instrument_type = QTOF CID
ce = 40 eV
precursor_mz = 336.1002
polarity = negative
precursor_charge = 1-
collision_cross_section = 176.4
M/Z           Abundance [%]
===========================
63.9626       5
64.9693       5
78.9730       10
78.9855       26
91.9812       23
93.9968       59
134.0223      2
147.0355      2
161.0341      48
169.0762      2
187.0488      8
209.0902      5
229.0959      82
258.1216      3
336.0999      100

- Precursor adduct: [M-H]-
- Which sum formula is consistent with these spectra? C13H18F3N3O2S
- Output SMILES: CS(=O)(=O)NCC1CCCN(c2cc(C(F)(F)F)ccn2)C1
